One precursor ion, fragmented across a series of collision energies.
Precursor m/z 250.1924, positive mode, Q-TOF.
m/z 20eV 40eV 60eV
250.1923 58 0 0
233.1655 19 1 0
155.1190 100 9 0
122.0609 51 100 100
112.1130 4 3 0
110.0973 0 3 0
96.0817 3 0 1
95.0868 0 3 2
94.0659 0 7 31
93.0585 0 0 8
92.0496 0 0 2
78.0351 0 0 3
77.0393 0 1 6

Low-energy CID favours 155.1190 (C8H15N2O+), whereas high-energy CID favours 122.0609 (C7H8NO+).
Adduct: [M+H]+
Fragments: 233.1655 C14H21N2O+; 155.1190 C8H15N2O+; 122.0609 C7H8NO+; 94.0659 C6H8N+
Formula: C14H23N3O
Smiles: Cc1ccc(C(=O)N2CCCC(C)C2CN)n1C
